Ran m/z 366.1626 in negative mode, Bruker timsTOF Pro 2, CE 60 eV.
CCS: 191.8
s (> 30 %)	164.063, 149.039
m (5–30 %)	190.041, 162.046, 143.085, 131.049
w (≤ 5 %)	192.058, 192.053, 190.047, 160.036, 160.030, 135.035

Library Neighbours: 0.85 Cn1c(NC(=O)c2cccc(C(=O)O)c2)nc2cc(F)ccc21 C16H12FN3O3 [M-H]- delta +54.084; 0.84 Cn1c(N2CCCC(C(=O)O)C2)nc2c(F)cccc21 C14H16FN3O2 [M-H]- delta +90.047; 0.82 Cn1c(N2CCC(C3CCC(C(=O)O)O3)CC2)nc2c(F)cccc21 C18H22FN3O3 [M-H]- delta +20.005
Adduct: [M-H]-
Candidate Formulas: C21H22FN3O2 (+0.7 ppm), C13H27ClFN7S (-6.1 ppm), C14H27F2N5S2 (+6.2 ppm); 59 CHNOPSFCl formulas within 10 ppm
Formula: C21H22FN3O2
Fragments: 164.063 C8H7FN3-; 162.046 C8H5FN3-; 143.085 C11H11-; 135.035 C7H4FN2-; 131.049 C9H7O-
Smiles: Cc1ccc(C2(C(=O)Nc3nc4cc(F)ccc4n3C)CCOCC2)cc1
